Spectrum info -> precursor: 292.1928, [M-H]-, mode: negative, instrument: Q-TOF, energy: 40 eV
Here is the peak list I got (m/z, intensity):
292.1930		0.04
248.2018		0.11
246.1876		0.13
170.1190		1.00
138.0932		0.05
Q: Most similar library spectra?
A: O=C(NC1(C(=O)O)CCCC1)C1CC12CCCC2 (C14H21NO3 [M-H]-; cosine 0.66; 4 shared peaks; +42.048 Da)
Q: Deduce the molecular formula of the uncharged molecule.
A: C17H27NO3
Q: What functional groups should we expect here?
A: carboxylic acid, amide
Q: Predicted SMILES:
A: C1(C(=O)NC(CC2CCCCC2)C(=O)O)CCC2CC2C1
